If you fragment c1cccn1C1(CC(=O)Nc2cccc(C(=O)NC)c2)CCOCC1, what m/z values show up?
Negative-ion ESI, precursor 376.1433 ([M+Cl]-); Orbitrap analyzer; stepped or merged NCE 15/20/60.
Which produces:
61.988:128 66.034:680[C4H4N-] 160.076:273[C10H10NO-] 175.051:113[C9H7N2O2-] 340.166:999[C19H22N3O3-] 376.142:782
